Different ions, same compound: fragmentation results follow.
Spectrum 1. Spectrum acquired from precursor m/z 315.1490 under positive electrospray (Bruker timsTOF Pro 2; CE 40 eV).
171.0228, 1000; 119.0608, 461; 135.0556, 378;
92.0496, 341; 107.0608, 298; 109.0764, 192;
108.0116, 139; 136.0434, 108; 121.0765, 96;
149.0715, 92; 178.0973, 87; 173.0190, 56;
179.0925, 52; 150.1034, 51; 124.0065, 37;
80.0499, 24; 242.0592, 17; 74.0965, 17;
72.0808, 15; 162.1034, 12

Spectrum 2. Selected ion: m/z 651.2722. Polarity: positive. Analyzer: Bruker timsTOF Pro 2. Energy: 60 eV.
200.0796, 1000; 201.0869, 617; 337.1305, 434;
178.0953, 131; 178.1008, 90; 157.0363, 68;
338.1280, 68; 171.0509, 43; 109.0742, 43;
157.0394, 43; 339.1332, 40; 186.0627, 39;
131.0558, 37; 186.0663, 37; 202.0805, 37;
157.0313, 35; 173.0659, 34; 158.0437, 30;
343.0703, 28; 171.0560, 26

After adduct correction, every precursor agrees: 314.1417 from 315.1490 as [M+H]+, 314.1415 from 651.2722 as [2M+Na]+.
{"formula": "C13H22N4O3S", "fragments": "from the [M+H]+ precursor, 171.0228 C6H7N2O2S+; 135.0556 C7H7N2O+; 119.0608 C7H7N2+; 107.0608 C6H7N2+; 92.0496 C6H6N+", "smiles": "CCN(CC)S(=O)(=O)N(C)CC(=O)Nc1ccc(C)cn1"}
